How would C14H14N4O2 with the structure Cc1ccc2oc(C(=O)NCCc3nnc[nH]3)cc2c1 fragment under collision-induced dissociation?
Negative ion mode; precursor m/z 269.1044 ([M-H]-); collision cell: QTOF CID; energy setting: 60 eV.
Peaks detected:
**low abundance** 88.0319 [C7H4-]
**less abundant** 82.0415 [C3H4N3-],116.0263,130.0417
**abundant** 131.0499 [C9H7O-]
CCS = 169.2
